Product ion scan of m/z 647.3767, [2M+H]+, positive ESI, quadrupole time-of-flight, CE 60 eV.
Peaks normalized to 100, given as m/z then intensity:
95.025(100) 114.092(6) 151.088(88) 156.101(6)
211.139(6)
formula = C16H25N3O4
precursor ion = C32H51N6O8+
smiles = CC(C)(C)n1cc(C(=O)N(CCC(=O)O)C2CCOCC2)cn1
